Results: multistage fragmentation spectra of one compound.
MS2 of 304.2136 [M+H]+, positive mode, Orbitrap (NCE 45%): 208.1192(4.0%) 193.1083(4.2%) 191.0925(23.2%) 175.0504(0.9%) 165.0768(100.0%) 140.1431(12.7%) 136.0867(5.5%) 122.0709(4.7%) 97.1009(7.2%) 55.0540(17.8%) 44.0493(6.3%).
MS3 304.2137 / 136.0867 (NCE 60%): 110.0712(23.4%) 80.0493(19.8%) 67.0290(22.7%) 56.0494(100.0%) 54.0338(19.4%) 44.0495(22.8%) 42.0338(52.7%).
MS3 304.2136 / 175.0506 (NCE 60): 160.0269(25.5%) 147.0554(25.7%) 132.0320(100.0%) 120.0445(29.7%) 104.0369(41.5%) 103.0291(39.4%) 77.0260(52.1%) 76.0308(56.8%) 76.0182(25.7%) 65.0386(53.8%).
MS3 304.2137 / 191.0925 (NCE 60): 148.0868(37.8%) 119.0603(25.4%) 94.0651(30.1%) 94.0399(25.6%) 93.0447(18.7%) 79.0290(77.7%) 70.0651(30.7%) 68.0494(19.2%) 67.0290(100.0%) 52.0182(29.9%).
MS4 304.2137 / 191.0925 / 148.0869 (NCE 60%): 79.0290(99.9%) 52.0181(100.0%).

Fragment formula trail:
C16H26N5O+, minus C9H16N2O gives C7H10N3+
C16H26N5O+, minus C7H15N gives C9H11N4O+, minus CHNO gives C8H10N3+
{"formula": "C16H25N5O", "smiles": "NC(=O)c1cc(N2CCN(CC3CCCCC3)CC2)ncn1"}
